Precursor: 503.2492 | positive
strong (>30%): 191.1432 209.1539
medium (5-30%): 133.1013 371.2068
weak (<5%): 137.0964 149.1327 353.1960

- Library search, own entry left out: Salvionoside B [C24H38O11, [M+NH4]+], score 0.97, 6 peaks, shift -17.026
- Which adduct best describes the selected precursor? [M+H]+
- What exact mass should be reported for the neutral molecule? 502.2414
- Possible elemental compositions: C24H38O11 (+1.0 ppm), C21H30N10O5 (+3.7 ppm), C23H41F3O4S2 (+4.2 ppm); 118 CHNOPSFCl formulas within 5 ppm
- Proposed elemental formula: C24H38O11
- Which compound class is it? Fatty acyl glycosides
- Biosynthetic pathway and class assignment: Terpenoids > Apocarotenoids > Megastigmanes
- What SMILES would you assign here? C1(C)=CC(=O)CC(C)(C)C1C=CC(C)OC1OC(COC2OCC(O)C(O)C2O)C(O)C(O)C1O
- Molecule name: Eriojaposide A
- Taxonomic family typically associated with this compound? Rosaceae
- MS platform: Orbitrap ID-X
- Which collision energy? 15% (normalized)
